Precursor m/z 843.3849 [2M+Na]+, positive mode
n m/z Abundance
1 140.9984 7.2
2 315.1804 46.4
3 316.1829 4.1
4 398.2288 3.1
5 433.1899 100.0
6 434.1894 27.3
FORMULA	C19H30N4O4S
SMILES	C12(CCCN(CC(=O)Nc3cc(C)nn3C3CCS(=O)(=O)C3)C1)CCOCC2
INSTRUMENT	Bruker timsTOF Pro 2
COLLISION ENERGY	60 eV
CCS	292.8
